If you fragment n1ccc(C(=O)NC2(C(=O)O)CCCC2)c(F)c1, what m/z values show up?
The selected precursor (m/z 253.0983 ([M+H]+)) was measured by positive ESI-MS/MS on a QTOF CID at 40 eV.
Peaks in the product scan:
# | mass/charge | Intensity
1 | 78.0336 | 3
2 | 84.0806 | 2
3 | 96.0243 | 3
4 | 97.0328 | 11
5 | 98.0405 | 100
6 | 111.0478 | 2
7 | 124.0198 | 3
8 | 141.0463 | 17
9 | 144.0812 | 2
10 | 159.0922 | 93
11 | 161.1075 | 4
12 | 162.0729 | 3
13 | 164.0880 | 2
14 | 179.0991 | 11
15 | 187.0874 | 32
16 | 207.0934 | 26
Ion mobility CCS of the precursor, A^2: 160.8
